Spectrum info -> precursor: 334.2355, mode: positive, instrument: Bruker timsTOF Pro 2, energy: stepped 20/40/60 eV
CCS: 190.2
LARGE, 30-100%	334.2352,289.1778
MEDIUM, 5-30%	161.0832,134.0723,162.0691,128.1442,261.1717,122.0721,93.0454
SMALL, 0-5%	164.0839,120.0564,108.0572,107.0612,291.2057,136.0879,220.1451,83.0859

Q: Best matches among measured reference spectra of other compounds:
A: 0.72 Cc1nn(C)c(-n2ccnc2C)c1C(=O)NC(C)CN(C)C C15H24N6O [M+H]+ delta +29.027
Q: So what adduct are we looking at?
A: [M+H]+
Q: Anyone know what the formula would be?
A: C16H27N7O
Q: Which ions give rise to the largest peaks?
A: 289.1778 C14H21N6O+; 128.1442 C8H18N+; 107.0612 C6H7N2+; 93.0454 C5H5N2+
Q: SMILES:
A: Cc1c(C(=O)NC(CC(C)C)CN(C)C)nnn1-c1ccn(C)n1
